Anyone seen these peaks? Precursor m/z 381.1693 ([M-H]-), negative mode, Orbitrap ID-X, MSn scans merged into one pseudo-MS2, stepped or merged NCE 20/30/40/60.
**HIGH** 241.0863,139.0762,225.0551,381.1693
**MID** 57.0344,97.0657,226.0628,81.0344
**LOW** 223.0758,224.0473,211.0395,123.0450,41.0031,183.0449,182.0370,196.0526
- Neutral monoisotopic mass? 382.1780
- Which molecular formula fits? C23H26O5
- Major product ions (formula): 241.0863 C15H13O3-; 225.0551 C14H9O3-; 139.0762 C8H11O2-; 97.0657 C6H9O-; 57.0344 C3H5O-
- Propose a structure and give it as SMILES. CC1(C)CC(=O)C2=C(C1)OC1=C(C(=O)CC(C)(C)C1)C2c1ccc(O)cc1O
